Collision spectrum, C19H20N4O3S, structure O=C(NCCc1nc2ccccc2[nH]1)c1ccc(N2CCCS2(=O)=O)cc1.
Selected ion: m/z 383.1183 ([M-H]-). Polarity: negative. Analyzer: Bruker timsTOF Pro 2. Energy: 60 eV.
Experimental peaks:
moz=130.053 | I=19 | ion=C8H6N2- / moz=131.061 | I=100 | ion=C8H7N2- / moz=143.062 | I=8 | ion=C9H7N2-
Ion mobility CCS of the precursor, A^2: 199.8
